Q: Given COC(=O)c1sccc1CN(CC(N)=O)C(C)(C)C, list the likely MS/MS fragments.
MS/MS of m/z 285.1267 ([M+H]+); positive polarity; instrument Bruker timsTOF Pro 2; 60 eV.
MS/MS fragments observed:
strong (>30%): 125.006 [C6H5OS+]
medium (5-30%): 97.011 [C5H5S+] 155.017 [C7H7O2S+]
weak (<5%): 152.017 [C7H6NOS+] 110.991 [C5H3OS+]
CCS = 159.2
